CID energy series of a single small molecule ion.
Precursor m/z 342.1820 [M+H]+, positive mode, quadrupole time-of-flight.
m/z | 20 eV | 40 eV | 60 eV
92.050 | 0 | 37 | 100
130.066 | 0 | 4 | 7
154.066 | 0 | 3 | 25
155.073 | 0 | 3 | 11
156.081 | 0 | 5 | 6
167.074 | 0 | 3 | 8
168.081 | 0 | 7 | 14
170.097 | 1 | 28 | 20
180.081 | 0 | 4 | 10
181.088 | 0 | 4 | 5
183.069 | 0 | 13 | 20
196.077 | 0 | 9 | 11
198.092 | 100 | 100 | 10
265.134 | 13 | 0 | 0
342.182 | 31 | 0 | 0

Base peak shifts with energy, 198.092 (C13H12NO+) first, then 92.050 (C6H6N+) at the top of the ramp.
Major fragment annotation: 265.134 C17H17N2O+; 198.092 C13H12NO+; 196.077 C13H10NO+; 183.069 C12H9NO+; 170.097 C12H12N+; 168.081 C12H10N+; 155.073 C11H9N+; 154.066 C11H8N+. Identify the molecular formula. C19H23N3O3. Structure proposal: c1cccc(OCc2ccccn2)c1CN1CC(OC)CC1C(N)=O. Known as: (2S,4S)-4-methoxy-1-({2-[(pyridin-2-yl)methoxy]phenyl}methyl)pyrrolidine-2-carboxamide.
